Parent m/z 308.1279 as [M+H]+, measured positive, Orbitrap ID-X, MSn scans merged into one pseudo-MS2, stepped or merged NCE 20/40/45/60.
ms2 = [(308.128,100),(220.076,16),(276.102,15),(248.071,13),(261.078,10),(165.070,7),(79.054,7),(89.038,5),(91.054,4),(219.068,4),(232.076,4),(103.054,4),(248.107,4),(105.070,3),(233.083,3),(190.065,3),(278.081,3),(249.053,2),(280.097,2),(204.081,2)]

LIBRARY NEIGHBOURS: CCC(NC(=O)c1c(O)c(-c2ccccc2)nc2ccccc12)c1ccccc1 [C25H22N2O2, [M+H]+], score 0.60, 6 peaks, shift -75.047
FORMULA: C19H17NO3
GROUPS: ester, methoxy, benzene ring, pyridine
SMILES: CCc1ccc(-n2cc(C(=O)OC)c3ccccc3c2=O)cc1
